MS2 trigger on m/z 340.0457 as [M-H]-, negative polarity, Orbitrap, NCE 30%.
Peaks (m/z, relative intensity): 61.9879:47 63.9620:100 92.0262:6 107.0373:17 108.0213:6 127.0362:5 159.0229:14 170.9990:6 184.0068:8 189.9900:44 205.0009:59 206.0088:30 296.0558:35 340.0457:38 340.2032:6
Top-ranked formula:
C15H13F2NO4S
What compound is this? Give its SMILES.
O=C(O)c1cccc(CNS(=O)(=O)c2ccc(C(F)F)cc2)c1
